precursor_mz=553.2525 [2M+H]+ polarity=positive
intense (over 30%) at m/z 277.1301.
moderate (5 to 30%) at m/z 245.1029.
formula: C13H16N4O3
precursor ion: C26H33N8O6+
rdbe: 8
smiles: CCCn1nnnc1COc1cccc(C(=O)OC)c1
instrument: Bruker timsTOF Pro 2
collision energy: 20 eV
ccs: 219.3
